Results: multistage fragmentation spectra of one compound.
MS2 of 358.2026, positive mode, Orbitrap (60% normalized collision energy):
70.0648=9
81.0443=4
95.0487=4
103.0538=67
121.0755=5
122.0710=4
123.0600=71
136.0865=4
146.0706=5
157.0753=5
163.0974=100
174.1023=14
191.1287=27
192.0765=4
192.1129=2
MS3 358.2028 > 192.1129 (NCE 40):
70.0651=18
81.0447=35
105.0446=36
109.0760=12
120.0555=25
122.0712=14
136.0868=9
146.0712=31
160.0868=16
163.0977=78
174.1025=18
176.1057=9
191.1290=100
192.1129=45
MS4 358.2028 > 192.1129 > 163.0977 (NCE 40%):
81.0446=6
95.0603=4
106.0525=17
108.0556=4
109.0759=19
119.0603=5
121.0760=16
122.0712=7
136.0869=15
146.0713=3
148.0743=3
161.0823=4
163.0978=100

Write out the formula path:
C19H25FN5O+ -(C9H11FN2)-> C10H14N3O+
{"adduct": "[M+H]+", "formula": "C19H24FN5O", "smiles": "Cc1nc(C(N)=O)nc(N2CCC(NC(C)c3ccccc3F)C2)c1C"}
